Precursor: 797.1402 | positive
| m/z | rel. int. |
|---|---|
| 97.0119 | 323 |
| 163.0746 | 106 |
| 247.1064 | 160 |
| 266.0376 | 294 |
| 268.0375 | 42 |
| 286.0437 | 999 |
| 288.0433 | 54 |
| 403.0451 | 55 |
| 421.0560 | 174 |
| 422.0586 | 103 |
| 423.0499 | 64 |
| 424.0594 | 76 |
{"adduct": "[2M+H]+", "formula": "C18H17ClF2N2O2S", "fragments": "266.0376 C13H10ClFNO2+", "smiles": "Clc1ccc(NC(=O)C2(C(C)(F)F)CC2)cc1C(=O)NCc1cccs1", "name": "2-chloro-5-[1-(1,1-difluoroethyl)cyclopropaneamido]-N-[(thiophen-2-yl)methyl]benzamide", "instrument": "Bruker timsTOF Pro 2", "collision_energy": "60 eV", "ccs": "267.4"}
